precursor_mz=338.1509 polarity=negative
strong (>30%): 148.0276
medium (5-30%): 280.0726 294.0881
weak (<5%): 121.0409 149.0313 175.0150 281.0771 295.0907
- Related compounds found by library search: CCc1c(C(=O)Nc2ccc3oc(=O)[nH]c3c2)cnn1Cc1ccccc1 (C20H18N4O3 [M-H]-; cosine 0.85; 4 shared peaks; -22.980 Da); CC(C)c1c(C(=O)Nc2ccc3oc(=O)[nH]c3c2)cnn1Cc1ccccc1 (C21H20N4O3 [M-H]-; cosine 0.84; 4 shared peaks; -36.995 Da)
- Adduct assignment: [M-H]-
- Exact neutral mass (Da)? 339.1583
- Formulas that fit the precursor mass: C19H21N3O3 (-0.3 ppm), C15H25F3NO2P (+2.0 ppm), C12H21N9OS (-2.4 ppm), C17H20F3N3O (+6.9 ppm); 44 CHNOPSFCl formulas within 10 ppm
- Formula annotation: C19H21N3O3
- Formula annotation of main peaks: 294.0881 C16H12N3O3-; 280.0726 C15H10N3O3-; 148.0276 C7H4N2O2-
- Putative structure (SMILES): c1cc(NC(=O)c2ccc(N(CC)C(C)C)cc2)cc2[nH]c(=O)oc12
- Instrument: Bruker timsTOF Pro 2
- Energy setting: 60 eV
- Collision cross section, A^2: 190.0
